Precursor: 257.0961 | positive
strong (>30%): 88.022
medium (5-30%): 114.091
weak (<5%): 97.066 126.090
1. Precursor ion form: [M+H-H2O]+
2. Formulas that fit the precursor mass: C10H16FN4O2P (-0.4 ppm), C11H18N2O4S (+2.4 ppm), C8H17ClF2N4O2 (-5.2 ppm); 35 CHNOPSFCl formulas within 10 ppm
3. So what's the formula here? C11H18N2O4S
4. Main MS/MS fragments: 114.091 C6H12NO+, 97.066 C6H9O+, 88.022 C3H6NS+
5. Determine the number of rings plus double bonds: 4
6. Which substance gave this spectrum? 4-methyl-4-[2-(4-oxo-1,3-thiazolidin-3-yl)acetamido]pentanoic acid
7. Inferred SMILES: CC(C)(CCC(=O)O)NC(=O)CN1CSCC1=O
8. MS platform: Bruker timsTOF Pro 2
9. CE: 60 eV
10. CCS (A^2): 152.5
